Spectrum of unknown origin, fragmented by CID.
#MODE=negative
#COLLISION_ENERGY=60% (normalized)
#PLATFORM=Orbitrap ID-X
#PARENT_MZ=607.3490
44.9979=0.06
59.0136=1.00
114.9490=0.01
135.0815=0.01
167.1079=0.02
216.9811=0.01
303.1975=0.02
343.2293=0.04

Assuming [M+HCOO]-, subtracting the adduct gives 607.3490 - 44.9982 = 562.3508 Da for the neutral.
Candidates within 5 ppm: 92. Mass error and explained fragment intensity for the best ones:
C27H47N8O3P -0.1 ppm, 99%
C32H50O8 +0.4 ppm, 98%
C28H47ClN8O2 -0.5 ppm, 99%
C26H48F6N4S +0.7 ppm, 99%
C30H52F2O5S +0.8 ppm, 99%
Parsimony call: C32H50O8 (+0.4 ppm, RDBE 8) beats C27H47N8O3P, which covers the fragments equally but needs more heteroatom kinds.
Major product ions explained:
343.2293 C22H31O3-, loss of C11H20O7
59.0136 C2H3O2-, loss of C31H48O8; acetate or sugar cross-ring ion
44.9979 CHO2-, loss of C32H50O8
Pieces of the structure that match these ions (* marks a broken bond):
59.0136 *OC(C)=O
Here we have Cucurbitacin IIa, C32H50O8, whose SMILES is CC(=O)OC(C)(C)CCC(=O)C(C)(O)C1C(O)CC2(C)C3CC=C4C(CC(O)C(O)C4(C)C)C3(C)C(=O)CC12C.
Organisms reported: Hemsleya pengxianensis, Hemsleya graciliflora, Hemsleya chinensis
